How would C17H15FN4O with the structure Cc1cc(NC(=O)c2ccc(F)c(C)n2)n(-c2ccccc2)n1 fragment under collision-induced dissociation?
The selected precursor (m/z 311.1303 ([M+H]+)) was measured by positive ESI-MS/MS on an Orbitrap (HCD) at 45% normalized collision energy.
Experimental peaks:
110.040=0.02 = C6H5FN+|112.056=0.54 = C6H7FN+|128.051=0.88|156.046=0.34|159.055=0.02|175.087=0.04|200.082=1.00 = C11H10N3O+|293.120=0.07 = C17H14FN4+|311.131=0.11 = C17H16FN4O+
